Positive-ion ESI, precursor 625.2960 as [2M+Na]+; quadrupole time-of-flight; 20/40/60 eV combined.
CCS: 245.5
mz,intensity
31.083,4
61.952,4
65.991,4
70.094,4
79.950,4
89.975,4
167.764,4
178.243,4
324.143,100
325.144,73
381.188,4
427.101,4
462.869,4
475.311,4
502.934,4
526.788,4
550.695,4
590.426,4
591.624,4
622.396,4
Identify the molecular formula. C15H19N5O2. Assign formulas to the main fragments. 324.143 C15H19N5NaO2+. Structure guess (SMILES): Cc1nnc(CC2CCC(NC(=O)c3ccnnc3C)C2)o1.
